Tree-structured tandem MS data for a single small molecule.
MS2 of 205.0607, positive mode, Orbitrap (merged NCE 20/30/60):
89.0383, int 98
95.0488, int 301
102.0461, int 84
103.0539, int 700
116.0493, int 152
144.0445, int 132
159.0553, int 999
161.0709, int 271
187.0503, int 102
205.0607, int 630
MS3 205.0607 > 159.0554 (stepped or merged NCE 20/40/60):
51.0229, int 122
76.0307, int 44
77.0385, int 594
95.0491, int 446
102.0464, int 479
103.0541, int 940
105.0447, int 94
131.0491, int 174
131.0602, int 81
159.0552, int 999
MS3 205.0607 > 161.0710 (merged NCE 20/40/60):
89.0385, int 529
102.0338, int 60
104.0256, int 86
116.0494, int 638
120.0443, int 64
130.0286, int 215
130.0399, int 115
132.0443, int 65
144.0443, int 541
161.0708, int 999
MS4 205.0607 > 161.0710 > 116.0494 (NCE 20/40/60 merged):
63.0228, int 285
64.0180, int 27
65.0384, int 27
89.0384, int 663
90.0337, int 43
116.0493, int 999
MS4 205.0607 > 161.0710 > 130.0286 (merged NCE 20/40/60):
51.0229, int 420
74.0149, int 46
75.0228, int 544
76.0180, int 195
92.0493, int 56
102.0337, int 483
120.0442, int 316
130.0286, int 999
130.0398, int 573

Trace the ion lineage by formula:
C10H9N2O3+ -(CH2O2)-> C9H7N2O+
C10H9N2O3+ -(CO2)-> C9H9N2O+ -(CH3NO)-> C8H6N+
C10H9N2O3+ -(CO2)-> C9H9N2O+ -(CH5N)-> C8H4NO+
Question: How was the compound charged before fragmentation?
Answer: [M+H]+
Question: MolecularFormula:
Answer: C10H8N2O3
Question: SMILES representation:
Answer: O=C(O)Cc1n[nH]c(=O)c2ccccc12
